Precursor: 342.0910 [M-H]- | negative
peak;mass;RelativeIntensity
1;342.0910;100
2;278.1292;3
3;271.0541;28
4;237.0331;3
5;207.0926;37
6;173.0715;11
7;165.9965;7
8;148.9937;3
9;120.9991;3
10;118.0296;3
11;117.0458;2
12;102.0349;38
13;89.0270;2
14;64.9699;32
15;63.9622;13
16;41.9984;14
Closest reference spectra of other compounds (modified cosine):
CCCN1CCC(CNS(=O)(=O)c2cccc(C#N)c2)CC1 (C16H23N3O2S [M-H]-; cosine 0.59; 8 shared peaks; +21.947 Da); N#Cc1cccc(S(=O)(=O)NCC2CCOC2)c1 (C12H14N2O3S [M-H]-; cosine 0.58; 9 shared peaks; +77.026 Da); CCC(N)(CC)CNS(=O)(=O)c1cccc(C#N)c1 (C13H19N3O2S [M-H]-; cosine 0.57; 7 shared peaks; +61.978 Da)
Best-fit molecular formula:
C17H17N3O3S
Note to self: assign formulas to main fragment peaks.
237.0331 C10H9N2O3S-; 173.0715 C10H9N2O-; 165.9965 C7H4NO2S-; 148.9937 C7H3NOS-; 120.9991 C6H3NS-; 64.9699 HO2S-; 63.9622 O2S-
Please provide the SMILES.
CCc1nnc(-c2cccc(S(=O)(=O)NCc3ccccc3)c2)o1
Which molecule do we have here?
N-benzyl-3-(5-ethyl-1,3,4-oxadiazol-2-yl)benzene-1-sulfonamide
MS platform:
Orbitrap ID-X, MSn scans merged into one pseudo-MS2
Energy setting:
NCE 20/40/45/60 merged
